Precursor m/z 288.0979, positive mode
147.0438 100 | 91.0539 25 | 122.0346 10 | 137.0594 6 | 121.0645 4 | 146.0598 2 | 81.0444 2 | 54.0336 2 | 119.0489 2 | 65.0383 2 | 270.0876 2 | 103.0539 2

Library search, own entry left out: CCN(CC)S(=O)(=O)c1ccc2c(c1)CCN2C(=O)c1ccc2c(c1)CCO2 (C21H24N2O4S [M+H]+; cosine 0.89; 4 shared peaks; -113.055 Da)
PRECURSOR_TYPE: [M+H]+
Chemical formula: C14H13N3O4
What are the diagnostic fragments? 91.0539 = benzyl/tropylium
Structure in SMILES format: O=C(O)Cn1ccc(NC(=O)c2ccc3c(c2)CCO3)n1
Instrument: Orbitrap ID-X
Collision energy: 60% (normalized)
